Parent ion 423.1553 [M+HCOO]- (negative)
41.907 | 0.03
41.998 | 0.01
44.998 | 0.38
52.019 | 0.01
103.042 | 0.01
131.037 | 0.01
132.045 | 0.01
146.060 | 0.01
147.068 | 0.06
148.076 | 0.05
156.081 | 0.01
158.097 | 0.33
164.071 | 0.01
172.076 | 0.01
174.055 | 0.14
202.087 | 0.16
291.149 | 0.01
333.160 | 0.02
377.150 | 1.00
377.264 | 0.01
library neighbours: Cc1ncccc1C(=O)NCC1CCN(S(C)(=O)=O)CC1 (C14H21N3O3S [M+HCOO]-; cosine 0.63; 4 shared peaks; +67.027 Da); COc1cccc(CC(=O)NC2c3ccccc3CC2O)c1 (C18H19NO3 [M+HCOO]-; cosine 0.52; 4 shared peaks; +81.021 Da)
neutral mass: 378.1580
formula: C22H22N2O4
smiles: CC(=O)Nc1ccc(CC(=O)N2CCCC3(C2)OC(=O)c2ccccc23)cc1
instrument: Orbitrap ID-X
collision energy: NCE 15/20/60 merged
